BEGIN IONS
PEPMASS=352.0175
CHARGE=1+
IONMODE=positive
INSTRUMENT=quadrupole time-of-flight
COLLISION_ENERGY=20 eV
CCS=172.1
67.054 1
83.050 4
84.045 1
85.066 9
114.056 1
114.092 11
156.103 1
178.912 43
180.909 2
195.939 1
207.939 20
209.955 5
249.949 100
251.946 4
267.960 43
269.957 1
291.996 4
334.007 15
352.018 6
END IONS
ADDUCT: [M+H]+
FORMULA: C13H15Cl2NO4S
SMILES: c1(Cl)cc(C(=O)N(CCC(=O)O)C2CCOCC2)c(Cl)s1
